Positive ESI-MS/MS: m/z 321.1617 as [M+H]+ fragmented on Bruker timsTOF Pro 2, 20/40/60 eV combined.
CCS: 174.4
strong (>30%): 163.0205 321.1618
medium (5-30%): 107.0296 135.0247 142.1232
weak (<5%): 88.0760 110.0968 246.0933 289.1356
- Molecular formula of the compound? C17H21FN2O3
- Structural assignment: COCCN1CCC(NC(=O)c2ccc(F)c3occc23)CC1
- What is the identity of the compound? 7-fluoro-N-[1-(2-methoxyethyl)piperidin-4-yl]-1-benzofuran-4-carboxamide
